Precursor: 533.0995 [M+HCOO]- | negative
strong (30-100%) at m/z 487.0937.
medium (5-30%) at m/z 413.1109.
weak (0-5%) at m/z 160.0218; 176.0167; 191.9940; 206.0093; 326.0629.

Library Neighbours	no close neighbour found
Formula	C22H24N4O3S3
Fragments	487.0937 C22H23N4O3S3-
Rdbe	13
Smiles	CS(=O)(=O)N1CCN(c2ccccc2NC(=O)CSc2nc(-c3ccccc3)cs2)CC1
Instrument	Orbitrap ID-X
Collision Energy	NCE 15%
